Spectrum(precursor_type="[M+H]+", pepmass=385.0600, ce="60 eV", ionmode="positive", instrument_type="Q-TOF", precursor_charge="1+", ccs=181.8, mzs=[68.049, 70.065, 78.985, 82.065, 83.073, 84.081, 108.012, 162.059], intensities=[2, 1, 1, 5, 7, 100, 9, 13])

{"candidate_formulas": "C14H16ClF3N2O3S (+1.3 ppm), C10H6F6N8O2 (+2.4 ppm), C17H10ClFN6O2 (-2.7 ppm), C16H16O9S (+3.2 ppm); 213 CHNOPSFCl formulas within 10 ppm", "formula": "C14H16ClF3N2O3S", "diagnostic_ions": "84.081 = tetrahydropyridinium (piperidine type)", "smiles": "c1(NC(=O)C2CCCN(S(C)(=O)=O)C2)ccc(Cl)c(C(F)(F)F)c1"}
